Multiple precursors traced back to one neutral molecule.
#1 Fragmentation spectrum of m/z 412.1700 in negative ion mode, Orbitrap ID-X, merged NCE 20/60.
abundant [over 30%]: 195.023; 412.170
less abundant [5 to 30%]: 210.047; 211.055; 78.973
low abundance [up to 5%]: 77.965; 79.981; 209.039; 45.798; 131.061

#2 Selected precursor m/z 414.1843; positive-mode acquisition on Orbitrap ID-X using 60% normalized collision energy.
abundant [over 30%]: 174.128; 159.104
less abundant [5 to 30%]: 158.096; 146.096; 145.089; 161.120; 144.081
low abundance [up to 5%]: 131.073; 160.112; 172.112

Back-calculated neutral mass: 413.1773 from 412.1700 as [M-H]-; 413.1770 from 414.1843 as [M+H]+.
formula: C22H27N3O3S
fragments: from the [M+H]+ precursor, 174.128 C12H16N+, 159.104 C11H13N+, 158.096 C11H12N+, 146.096 C10H12N+, 145.089 C10H11N+
smiles: Cc1cc(C)c2c(c1)N(CC(=O)N1c3ccc(S(N)(=O)=O)cc3CC1C)CCC2
